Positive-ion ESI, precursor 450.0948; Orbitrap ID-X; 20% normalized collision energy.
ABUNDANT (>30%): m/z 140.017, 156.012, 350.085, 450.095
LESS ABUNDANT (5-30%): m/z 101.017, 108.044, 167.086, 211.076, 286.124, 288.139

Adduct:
[M+H]+
neutral_monoisotopic_mass:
449.0868
Deduce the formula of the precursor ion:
C23H20N3O3S2+
Fragmentation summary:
350.085 C20H16NO3S+; 288.139 C20H18NO+; 286.124 C20H16NO+; 167.086 C13H11+; 156.012 C6H6NO2S+; 140.017 C6H6NOS+; 101.017 C3H5N2S+
m/z 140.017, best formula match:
C6H6NOS+
Product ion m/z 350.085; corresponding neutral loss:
C3H4N2S
Give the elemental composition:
C23H19N3O3S2
Unsaturation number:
16
Which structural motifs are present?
amide; aniline nitrogen; sulfonamide; benzene ring; thiazole
Structure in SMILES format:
O=C(Nc1ccc(S(=O)(=O)Nc2nccs2)cc1)C(c1ccccc1)c1ccccc1
